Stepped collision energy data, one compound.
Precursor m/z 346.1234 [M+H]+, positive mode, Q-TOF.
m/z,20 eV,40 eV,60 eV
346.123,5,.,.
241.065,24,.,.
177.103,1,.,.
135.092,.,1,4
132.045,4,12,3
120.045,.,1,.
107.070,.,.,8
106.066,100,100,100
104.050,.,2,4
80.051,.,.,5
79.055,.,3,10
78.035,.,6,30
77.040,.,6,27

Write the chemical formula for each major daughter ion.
241.065 C10H13N2O3S+, 132.045 C8H6NO+, 106.066 C7H8N+, 78.035 C5H4N+, 77.040 C6H5+
What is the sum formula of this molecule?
C17H19N3O3S
Give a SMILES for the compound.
C(C)(c1cccnc1)N(CC)S(=O)(=O)Cc1noc2ccccc12
